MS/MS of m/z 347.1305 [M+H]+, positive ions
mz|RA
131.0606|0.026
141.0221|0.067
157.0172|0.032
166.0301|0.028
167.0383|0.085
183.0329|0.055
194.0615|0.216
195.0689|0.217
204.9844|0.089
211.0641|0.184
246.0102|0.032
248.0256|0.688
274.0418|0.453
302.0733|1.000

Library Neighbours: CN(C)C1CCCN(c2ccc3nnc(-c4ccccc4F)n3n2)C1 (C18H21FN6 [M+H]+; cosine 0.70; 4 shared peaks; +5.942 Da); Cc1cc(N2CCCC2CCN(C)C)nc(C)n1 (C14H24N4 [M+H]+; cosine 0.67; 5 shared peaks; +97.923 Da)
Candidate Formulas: C14H23ClN4O2S (+0.6 ppm), C14H20ClF5N2 (-0.8 ppm), C13H20FN4O4P (+7.5 ppm), C9H21Cl2FN8O (+9.5 ppm); 84 CHNOPSFCl formulas within 10 ppm
Formula: C14H23ClN4O2S
Fragments: 302.0733 C12H17ClN3O2S+; 274.0418 C10H13ClN3O2S+; 248.0256 C8H11ClN3O2S+
Smiles: CCNc1ncc(S(=O)(=O)N2CCCC(N(C)C)C2)cc1Cl
Instrument: Bruker timsTOF Pro 2
Collision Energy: 40 eV
Ccs: 182.7
